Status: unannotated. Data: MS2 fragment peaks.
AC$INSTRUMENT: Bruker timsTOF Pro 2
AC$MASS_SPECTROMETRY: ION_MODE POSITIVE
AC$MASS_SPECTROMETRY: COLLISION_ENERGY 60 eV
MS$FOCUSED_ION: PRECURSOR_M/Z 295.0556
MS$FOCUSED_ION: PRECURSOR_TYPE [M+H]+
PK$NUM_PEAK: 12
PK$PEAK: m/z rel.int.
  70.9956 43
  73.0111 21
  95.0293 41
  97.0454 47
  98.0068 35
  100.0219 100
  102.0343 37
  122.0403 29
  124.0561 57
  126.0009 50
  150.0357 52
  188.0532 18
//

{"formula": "C13H11FN2O3S", "smiles": "n1csc(C(=O)NC(C(=O)O)c2ccccc2F)c1C", "name": "2-(2-fluorophenyl)-2-[(4-methyl-1,3-thiazol-5-yl)formamido]acetic acid"}
